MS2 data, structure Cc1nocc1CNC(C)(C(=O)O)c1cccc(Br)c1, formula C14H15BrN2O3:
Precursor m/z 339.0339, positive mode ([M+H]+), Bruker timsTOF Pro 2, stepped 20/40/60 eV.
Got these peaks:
peaks = {68.051: (6, "C4H6N+"), 91.055: 4, 96.045: (100, "C5H6NO+"), 102.047: (17, "C8H6+"), 113.072: (17, "C5H9N2O+"), 147.045: (13, "C9H7O2+"), 148.053: (49, "C9H8O2+"), 180.965: (22, "C8H6Br+"), 182.982: (10, "C8H8Br+"), 208.962: (5, "C9H6BrO+"), 226.970: (26, "C9H8BrO2+"), 244.000: (3, "C9H11BrNO2+"), 322.008: (31, "C14H13BrNO3+"), 339.035: (14, "C14H16BrN2O3+")}
